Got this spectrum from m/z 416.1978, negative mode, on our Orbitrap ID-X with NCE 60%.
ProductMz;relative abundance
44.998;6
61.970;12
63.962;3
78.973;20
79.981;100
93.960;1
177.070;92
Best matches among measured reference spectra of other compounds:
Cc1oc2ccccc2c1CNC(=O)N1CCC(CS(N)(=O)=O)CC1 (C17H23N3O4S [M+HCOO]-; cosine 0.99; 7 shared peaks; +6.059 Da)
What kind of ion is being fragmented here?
[M+HCOO]-
Empirical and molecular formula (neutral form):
C16H29N5O3S
Give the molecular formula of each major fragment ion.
177.070 C6H13N2O2S-, 79.981 H2NO2S-, 78.973 HNO2S-, 63.962 O2S-, 61.970 NOS-
Assigned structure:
CCc1nn(C)c(CC)c1CNC(=O)N1CCC(CS(N)(=O)=O)CC1
